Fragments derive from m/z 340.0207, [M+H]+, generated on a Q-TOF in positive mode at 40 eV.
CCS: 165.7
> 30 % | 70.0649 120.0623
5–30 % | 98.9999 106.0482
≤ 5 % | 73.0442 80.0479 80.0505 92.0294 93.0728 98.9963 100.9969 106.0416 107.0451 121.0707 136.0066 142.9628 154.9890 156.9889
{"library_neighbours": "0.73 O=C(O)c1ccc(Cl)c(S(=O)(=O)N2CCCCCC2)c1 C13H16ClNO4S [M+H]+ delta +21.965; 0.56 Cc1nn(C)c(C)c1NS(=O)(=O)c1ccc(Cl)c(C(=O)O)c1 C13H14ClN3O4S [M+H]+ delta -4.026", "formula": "C12H12ClF2NO4S", "smiles": "O=C(O)c1cc(Cl)cc(S(=O)(=O)N(CC(F)F)C2CC2)c1"}
